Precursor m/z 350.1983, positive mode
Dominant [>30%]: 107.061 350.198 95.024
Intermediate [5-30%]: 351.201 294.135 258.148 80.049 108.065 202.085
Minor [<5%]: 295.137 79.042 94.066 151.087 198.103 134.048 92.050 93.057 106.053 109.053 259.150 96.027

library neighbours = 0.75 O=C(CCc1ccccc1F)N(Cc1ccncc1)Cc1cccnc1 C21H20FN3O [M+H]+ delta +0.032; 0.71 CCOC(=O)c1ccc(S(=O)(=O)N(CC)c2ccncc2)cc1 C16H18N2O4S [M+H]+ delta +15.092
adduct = [M+H]+
formula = C20H23N5O
smiles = CC(C)(C)n1cc(C(=O)N(Cc2ccncc2)Cc2cccnc2)cn1
instrument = Bruker timsTOF Pro 2
collision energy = stepped 20/40/60 eV
ccs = 195.2
